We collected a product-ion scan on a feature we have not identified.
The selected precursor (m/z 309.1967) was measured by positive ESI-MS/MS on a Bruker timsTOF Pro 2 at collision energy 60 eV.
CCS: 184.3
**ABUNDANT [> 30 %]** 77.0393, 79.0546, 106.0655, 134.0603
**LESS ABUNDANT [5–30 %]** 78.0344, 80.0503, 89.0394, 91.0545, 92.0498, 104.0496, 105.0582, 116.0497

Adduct [M+H]+ -> M = 309.1967 - 1.0073 = 308.1894 Da
Formula: C20H24N2O, +1.8 ppm, RDBE 10 (one of 17 candidates at 10 ppm).
Annotated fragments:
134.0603 C8H8NO+, loss of C12H17N
116.0497 C8H6N+, loss of C12H19NO
106.0655 C7H8N+, loss of C13H17NO
91.0545 C7H7+, loss of C13H18N2O; benzyl/tropylium
89.0394 C7H5+, loss of C13H20N2O
79.0546 C6H7+, loss of C14H18N2O
77.0393 C6H5+, loss of C14H20N2O; phenyl
Substructures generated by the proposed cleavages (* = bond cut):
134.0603 *Cc1cccc(C(N)=O)c1
91.0545 *c1ccccc1C
89.0394 *c1ccccc1C
Taken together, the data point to 3-{[4-(2-methylphenyl)piperidin-1-yl]methyl}benzamide (C20H24N2O; Cc1ccccc1C1CCN(Cc2cccc(C(N)=O)c2)CC1).
